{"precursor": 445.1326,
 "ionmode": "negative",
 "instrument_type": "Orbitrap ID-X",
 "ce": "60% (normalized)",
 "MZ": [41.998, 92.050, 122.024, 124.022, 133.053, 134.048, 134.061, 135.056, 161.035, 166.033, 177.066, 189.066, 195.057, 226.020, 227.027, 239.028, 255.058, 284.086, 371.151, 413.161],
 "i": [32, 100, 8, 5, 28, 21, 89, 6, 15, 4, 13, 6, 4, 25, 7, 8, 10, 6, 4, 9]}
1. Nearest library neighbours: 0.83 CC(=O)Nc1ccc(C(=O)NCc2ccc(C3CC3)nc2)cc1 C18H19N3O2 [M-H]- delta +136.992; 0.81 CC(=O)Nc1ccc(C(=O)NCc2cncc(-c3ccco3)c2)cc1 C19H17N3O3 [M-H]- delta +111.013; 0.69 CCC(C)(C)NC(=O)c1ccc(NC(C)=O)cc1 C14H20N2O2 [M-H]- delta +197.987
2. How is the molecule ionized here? [M-H]-
3. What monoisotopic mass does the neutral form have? 446.1413
4. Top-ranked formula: C24H22N4O3S
5. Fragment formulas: 226.020 C12H6N2OS-, 134.061 C8H8NO-, 134.048 C7H6N2O-, 92.050 C6H6N-, 41.998 CNO-
6. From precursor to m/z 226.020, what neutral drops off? C12H15N2O2
7. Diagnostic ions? 41.998 = cyanate
8. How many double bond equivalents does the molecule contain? 16
9. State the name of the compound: 4-ACETAMIDO-N-[(6-ETHYL-5-OXO-5,6-DIHYDROPYRIDO[2,3-B][1,5]BENZOTHIAZEPIN-9-YL)METHYL]BENZAMIDE
10. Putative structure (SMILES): CCN1C(=O)c2cccnc2Sc2cc(CNC(=O)c3ccc(NC(C)=O)cc3)ccc21
